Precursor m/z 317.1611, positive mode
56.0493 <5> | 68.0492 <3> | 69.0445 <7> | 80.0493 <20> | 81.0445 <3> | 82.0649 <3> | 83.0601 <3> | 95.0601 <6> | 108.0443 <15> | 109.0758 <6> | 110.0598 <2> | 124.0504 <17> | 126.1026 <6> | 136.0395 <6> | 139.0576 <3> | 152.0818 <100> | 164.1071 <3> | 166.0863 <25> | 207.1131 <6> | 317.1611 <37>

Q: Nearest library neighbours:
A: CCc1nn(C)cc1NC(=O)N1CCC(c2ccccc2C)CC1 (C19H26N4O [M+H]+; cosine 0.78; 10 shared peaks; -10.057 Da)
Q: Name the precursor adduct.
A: [M+H]+
Q: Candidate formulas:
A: C8H22ClFN8O2 (0.0 ppm), C16H20N4O3 (+0.9 ppm), C14H22F2N4S (+1.6 ppm), C13H24ClF3N2O (+2.8 ppm), C14H25N2O4P (-4.3 ppm); 18 CHNOPSFCl formulas within 5 ppm
Q: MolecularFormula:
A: C16H20N4O3
Q: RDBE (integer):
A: 9
Q: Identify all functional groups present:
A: urea, benzene ring, pyrazole
Q: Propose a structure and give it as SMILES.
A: CCc1nn(C)cc1NC(=O)Nc1ccc2c(c1)OC(C)(C)O2
Q: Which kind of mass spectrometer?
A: Orbitrap ID-X
Q: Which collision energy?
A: merged NCE 20/30/60
